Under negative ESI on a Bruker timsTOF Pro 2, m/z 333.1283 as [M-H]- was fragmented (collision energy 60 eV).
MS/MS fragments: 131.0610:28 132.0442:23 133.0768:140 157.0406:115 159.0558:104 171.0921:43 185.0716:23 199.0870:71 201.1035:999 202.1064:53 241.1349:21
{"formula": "C17H22N2O3S", "smiles": "C=C1CC(C)(C(=O)Nc2ccc(C)c(N3CCCS3(=O)=O)c2)C1"}
